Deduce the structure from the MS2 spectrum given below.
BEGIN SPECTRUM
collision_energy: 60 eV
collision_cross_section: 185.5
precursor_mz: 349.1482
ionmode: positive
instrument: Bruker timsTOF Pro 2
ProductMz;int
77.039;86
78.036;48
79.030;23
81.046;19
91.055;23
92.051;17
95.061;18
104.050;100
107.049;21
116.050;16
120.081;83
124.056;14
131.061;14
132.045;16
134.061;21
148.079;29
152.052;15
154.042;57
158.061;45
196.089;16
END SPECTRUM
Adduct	[M+H]+
Formula	C17H18F2N4O2
Smiles	c1cc(C)c(NC(=O)c2ccc(N3CCCC3)nn2)c(OC(F)F)c1
